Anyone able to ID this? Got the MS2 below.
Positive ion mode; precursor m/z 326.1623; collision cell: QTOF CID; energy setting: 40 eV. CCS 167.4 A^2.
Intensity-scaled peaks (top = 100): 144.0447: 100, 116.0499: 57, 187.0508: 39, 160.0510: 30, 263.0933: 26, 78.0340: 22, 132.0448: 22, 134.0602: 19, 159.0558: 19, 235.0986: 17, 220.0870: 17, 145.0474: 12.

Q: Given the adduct [M+H]+, what is the neutral mass? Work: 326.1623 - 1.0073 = 325.1550 Da.
Taking C17H19N5O2 from the 29 candidates at 10 ppm (+3.5 ppm error, RDBE 11).
So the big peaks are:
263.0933 C15H11N4O+, loss of C2H9NO
160.0510 C8H6N3O+, loss of C9H14N2O
159.0558 C9H7N2O+, loss of C8H13N3O
144.0447 C9H6NO+, loss of C8H14N4O
134.0602 C8H8NO+, loss of C9H12N4O
132.0448 C8H6NO+, loss of C9H14N4O
116.0499 C8H6N+, loss of C9H14N4O2
Substructures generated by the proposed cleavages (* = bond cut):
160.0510 *CCn1nc2ccccn2c1=O
144.0447 *CCNc1ccccc1C(*)=O
116.0499 *CCNc1ccccc1*
The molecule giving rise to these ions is CN(C)C(=O)c1ccccc1NCCn1nc2ccccn2c1=O (C17H19N5O2).
